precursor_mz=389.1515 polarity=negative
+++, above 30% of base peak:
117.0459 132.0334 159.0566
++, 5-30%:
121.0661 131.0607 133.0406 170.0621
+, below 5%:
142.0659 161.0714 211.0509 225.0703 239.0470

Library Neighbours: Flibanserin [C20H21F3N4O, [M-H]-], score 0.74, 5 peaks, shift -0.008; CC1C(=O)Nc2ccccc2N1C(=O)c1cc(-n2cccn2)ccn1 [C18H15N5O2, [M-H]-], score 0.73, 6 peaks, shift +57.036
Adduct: [M-H]-
Neutral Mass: 390.1580
Formula: C23H22N2O4
Fragments: 159.0566 C9H7N2O-, 132.0334 C7H4N2O-, 117.0459 C7H5N2-
Smiles: Cc1ccc(OCc2ccc(C(=O)N3CCC(=O)Nc4ccccc43)o2)c(C)c1
Instrument: Bruker timsTOF Pro 2
Collision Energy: 60 eV
Ccs: 190.8
